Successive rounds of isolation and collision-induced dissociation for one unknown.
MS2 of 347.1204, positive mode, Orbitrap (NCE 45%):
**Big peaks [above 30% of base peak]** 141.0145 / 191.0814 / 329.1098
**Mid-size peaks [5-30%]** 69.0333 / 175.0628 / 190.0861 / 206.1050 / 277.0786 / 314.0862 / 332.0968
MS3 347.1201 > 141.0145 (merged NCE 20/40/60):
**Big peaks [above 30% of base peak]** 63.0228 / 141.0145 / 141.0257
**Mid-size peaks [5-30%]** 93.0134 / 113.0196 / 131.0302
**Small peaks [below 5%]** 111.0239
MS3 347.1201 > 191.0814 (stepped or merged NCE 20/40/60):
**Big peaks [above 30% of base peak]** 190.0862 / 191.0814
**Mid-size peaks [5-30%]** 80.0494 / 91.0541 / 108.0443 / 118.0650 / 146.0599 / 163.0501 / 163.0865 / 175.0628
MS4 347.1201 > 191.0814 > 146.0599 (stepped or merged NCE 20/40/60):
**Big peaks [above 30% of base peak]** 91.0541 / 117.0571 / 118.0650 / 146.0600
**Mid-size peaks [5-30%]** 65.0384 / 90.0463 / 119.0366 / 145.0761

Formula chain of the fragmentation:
C18H17F2N2O3+ -(C11H14N2O2)-> C7H3F2O+
C18H17F2N2O3+ -(C8H6F2O)-> C10H11N2O2+ -(CH3NO)-> C9H8NO+
adduct	[M+H]+
formula	C18H16F2N2O3
smiles	c1cc(NC(=O)c2c(F)cccc2F)cc(N2CCCC2=O)c1OC
name	2,6-difluoro-N-[4-methoxy-3-(2-oxopyrrolidin-1-yl)phenyl]benzamide
